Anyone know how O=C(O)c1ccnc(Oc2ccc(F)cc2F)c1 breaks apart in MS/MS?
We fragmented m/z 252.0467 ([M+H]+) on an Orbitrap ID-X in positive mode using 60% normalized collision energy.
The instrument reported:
66.0339	999
140.0345	291
76.0183	89
104.0134	86
94.0290	79
133.0453	55
122.0241	55
123.0320	42
